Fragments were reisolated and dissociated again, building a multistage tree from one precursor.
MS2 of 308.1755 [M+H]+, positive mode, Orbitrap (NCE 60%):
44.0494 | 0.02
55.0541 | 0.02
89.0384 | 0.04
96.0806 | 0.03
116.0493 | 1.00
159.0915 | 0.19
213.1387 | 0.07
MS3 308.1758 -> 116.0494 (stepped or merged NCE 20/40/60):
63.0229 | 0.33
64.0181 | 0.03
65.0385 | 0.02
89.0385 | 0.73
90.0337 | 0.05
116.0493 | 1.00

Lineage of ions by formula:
C19H22N3O+ -(C11H16N2O)-> C8H6N+
{"formula": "C19H21N3O", "smiles": "N#Cc1ccc(CN2CCCC(COc3ccncc3)C2)cc1"}
